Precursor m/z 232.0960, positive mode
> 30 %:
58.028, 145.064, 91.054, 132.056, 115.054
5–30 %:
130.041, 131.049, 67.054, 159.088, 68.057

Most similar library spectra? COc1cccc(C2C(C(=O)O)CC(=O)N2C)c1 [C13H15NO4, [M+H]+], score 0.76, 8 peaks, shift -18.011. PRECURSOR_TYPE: [M+H-H2O]+. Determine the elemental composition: C13H15NO4. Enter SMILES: COc1ccc(C2C(C(=O)O)CC(=O)N2C)cc1. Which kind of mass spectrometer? Orbitrap ID-X. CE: 60% (normalized).
